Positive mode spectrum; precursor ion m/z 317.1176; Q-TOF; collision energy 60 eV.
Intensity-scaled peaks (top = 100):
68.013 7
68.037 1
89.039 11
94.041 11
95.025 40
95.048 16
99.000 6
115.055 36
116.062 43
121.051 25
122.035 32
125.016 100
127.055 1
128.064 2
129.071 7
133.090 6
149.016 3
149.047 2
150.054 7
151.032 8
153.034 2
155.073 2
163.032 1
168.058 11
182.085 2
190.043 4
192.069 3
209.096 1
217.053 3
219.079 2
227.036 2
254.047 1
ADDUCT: [M+H]+
FORMULA: C16H17ClN4O
GROUPS: amide, aniline nitrogen, benzene ring, pyrimidine, aryl chloride
SMILES: Nc1ncncc1C(=O)NCC1(c2ccc(Cl)cc2)CCC1
